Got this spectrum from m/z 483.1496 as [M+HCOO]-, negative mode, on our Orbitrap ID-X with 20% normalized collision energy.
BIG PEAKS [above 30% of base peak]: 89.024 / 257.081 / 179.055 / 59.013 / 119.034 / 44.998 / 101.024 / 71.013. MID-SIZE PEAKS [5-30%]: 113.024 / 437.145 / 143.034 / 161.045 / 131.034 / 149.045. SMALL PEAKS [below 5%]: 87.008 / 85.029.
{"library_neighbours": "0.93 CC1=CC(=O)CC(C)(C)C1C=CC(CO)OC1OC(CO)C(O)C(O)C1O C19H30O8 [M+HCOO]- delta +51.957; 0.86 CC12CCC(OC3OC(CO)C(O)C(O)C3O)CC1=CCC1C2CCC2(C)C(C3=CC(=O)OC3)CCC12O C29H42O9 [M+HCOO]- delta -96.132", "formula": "C21H26O10", "fragments": "257.081 C15H13O4-, 179.055 C6H11O6-, 119.034 C4H7O4-, 101.024 C4H5O3-, 89.024 C3H5O3-, 71.013 C3H3O2-, 59.013 C2H3O2-, 44.998 CHO2-", "diagnostic_ions": "113.024 = hexuronic-acid or hexose ring fragment; 59.013 = acetate or sugar cross-ring ion", "np_class": "Polyketides / Chromanes / Chromones", "smiles": "Cc1cc(=O)c2c(O)c3c(cc2o1)OC(C)(C)C(OC1OC(CO)C(O)C(O)C1O)C3", "name": "sec-o-Glucosylhamaudol", "main_family": "Apiaceae"}
